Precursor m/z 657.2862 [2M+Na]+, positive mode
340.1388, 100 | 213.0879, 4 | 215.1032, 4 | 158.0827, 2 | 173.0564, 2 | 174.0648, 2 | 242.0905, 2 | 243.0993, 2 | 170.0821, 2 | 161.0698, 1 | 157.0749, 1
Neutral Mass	317.1488
Formula	C15H19N5O3
Precursor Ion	C30H38N10NaO6+
Smiles	C1(NC(=O)c2cc3n(n2)CCC3)COCC1Oc1cnn(C)c1
Instrument	Bruker timsTOF Pro 2
Collision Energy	60 eV
Ccs	252.6
